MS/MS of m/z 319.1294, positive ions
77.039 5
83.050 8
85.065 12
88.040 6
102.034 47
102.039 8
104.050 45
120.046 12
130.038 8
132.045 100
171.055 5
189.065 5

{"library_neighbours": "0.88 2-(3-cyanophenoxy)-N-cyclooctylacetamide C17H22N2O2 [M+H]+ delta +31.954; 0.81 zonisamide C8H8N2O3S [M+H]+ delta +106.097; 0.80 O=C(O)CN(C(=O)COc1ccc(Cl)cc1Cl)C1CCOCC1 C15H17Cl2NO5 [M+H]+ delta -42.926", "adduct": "[M+H]+", "formula": "C16H18N2O5", "fragments": "171.055 C10H7N2O+, 132.045 C8H6NO+, 120.046 C7H6NO+, 104.050 C7H6N+, 102.034 C7H4N+, 88.040 C3H6NO2+, 85.065 C5H9O+, 83.050 C5H7O+", "diagnostic_ions": "77.039 = phenyl", "rdbe": "9", "smiles": "N#Cc1ccc(OCC(=O)N(CC(=O)O)C2CCOCC2)cc1", "instrument": "Bruker timsTOF Pro 2", "collision_energy": "40 eV", "ccs": "180.8"}
